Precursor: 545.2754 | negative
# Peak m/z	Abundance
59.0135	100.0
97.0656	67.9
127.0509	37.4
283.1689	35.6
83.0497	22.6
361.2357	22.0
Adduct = [M-H]-
Candidate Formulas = C30H42O9 (-0.4 ppm), C24H51O7PS2 (+2.4 ppm), C34H40ClFN2O (+2.5 ppm); 145 CHNOPSFCl formulas within 5 ppm
Formula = C30H42O9
Fragments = 97.0656 C6H9O-, 83.0497 C5H7O-, 59.0135 C2H3O2-
Diagnostic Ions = 59.0135 = acetate or sugar cross-ring ion
Class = Prenol lipids / Triterpenoids
Groups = ester, lactone, alcohol, epoxide, steroid-type tetracycle
Smiles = C1=C(C2CC3OC34C2(C)CCC2C3(C)C(OC(C)=O)CC(OC(C)=O)C(C)(C)C3CC(O)C24C)C(O)OC1=O
Instrument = Orbitrap ID-X
Collision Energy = NCE 60%
